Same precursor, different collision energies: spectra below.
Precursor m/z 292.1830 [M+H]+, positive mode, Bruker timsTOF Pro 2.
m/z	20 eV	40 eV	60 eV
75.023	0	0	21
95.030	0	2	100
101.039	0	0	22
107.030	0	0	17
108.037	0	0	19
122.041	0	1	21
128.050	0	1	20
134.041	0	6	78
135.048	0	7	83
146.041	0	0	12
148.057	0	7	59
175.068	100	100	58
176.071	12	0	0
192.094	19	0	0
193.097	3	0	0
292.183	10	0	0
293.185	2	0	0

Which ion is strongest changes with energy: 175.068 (C10H8FN2+) at the low end, 95.030 (C6H4F+) at the high end.
FRAGMENTS: 192.094 C10H11FN3+, 175.068 C10H8FN2+, 146.041 C9H5FN+, 95.030 C6H4F+, 75.023 C6H3+
FORMULA: C16H22FN3O
SMILES: CCC(CC)(CO)NCc1ccn(-c2cccc(F)c2)n1
